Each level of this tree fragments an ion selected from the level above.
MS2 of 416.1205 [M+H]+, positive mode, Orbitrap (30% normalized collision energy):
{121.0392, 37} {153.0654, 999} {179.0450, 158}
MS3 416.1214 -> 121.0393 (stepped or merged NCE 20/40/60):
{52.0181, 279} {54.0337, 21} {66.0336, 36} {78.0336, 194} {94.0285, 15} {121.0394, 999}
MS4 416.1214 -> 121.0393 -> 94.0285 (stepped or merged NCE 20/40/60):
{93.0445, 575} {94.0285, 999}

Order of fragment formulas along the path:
C21H17F3N3O3+ -(C15H12F3NO2)-> C6H5N2O+ -(CHN)-> C5H4NO+
FORMULA	C21H16F3N3O3
NAME	S1P1 Agonist III
SMILES	COc1ccncc1C(=O)NC(=O)Nc1ccc(-c2ccccc2)c(C(F)(F)F)c1
